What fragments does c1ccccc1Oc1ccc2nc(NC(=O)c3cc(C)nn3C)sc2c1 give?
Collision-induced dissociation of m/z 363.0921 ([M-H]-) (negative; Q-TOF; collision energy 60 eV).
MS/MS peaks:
95.062 38 C5H7N2-
108.975 49
120.999 67 C6H3NS-
135.002 24 C6H3N2S-
135.987 764
162.997 999 C7H3N2OS-
164.005 35 C7H4N2OS-
164.989 56
174.996 35 C8H3N2OS-
190.994 243 C8H3N2O2S-
201.014 102
228.025 82
240.034 25
286.054 89 C13H10N4O2S-
